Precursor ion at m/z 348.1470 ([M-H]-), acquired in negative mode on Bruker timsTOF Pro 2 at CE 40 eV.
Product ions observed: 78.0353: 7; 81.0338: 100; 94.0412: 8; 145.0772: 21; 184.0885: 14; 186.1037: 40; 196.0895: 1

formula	C19H19N5O2
smiles	Cc1cccc(Cn2nccc2NC(=O)C(=O)NCc2cccnc2)c1
